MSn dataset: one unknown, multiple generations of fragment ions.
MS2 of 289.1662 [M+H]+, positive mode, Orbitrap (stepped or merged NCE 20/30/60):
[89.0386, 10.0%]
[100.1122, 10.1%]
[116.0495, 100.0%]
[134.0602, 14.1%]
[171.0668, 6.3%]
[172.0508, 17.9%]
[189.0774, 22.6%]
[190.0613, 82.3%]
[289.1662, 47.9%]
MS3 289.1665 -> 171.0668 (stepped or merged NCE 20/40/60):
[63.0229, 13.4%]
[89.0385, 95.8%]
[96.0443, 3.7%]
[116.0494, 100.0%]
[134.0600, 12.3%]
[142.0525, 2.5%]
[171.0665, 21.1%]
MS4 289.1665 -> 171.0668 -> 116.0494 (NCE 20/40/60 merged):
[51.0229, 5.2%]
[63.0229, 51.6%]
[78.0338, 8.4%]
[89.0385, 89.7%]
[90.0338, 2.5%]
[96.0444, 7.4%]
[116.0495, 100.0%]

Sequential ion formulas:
C15H21N4O2+ -(C6H14O2)-> C9H7N4+ -(CHN3)-> C8H6N+
Formula	C15H20N4O2
Smiles	CCC(C)C(CO)NC(=O)c1cc(-c2ccccn2)n[nH]1
